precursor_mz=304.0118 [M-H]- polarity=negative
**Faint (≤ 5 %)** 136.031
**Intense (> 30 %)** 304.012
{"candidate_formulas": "C11H12FNO4S2 (-0.3 ppm), C14H9ClFN3S (+0.3 ppm), C11H4FN5O5 (-1.9 ppm), C12H5F2N5OS (+2.6 ppm), C12H8FN5S2 (-4.7 ppm); 30 CHNOPSFCl formulas within 5 ppm", "formula": "C14H9ClFN3S", "precursor_ion": "C14H8ClFN3S-", "smiles": "Fc1ccc(Nc2nc(-c3cccc(Cl)c3)cs2)nc1", "name": "N-[4-(3-chlorophenyl)-1,3-thiazol-2-yl]-5-fluoropyridin-2-amine", "instrument": "Orbitrap ID-X", "collision_energy": "NCE 20"}
